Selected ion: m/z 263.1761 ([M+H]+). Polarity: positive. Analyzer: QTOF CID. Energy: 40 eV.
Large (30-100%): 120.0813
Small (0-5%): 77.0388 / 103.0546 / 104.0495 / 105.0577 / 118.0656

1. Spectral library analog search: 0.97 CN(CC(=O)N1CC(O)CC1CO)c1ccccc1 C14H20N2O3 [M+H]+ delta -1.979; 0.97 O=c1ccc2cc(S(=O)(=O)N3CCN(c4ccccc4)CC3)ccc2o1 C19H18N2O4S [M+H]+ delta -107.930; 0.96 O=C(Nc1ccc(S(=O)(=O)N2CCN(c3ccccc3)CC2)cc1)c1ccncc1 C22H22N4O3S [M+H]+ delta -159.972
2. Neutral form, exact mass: 262.1681
3. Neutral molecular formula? C15H22N2O2
4. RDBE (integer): 6
5. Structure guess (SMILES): CN(CC(=O)NC1CCC(O)CC1)c1ccccc1
